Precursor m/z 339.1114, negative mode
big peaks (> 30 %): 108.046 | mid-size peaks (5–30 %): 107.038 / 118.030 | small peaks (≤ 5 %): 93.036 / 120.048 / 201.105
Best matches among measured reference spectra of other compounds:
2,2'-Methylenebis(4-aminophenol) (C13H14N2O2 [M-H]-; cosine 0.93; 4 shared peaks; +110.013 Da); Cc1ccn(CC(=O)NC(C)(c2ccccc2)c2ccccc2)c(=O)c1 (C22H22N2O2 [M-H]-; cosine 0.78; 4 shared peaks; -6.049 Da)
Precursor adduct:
[M+Cl]-
Possible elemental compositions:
C16H20N2O4 (-1.0 ppm), C12H24F3O3P (+1.6 ppm), C17H16N6 (-5.4 ppm), C12H16N8O2 (+7.8 ppm); 32 CHNOPSFCl formulas within 10 ppm
Suggest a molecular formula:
C16H20N2O4
MS2 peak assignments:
118.030 C7H4NO-; 108.046 C6H6NO-
Enter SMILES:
O=C(Nc1ccccc1O)C1CCN(C2CCOC2=O)CC1
What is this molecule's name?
N-(2-hydroxyphenyl)-1-(2-oxooxolan-3-yl)piperidine-4-carboxamide
Instrument:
Bruker timsTOF Pro 2
Energy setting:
60 eV
CCS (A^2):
247.6
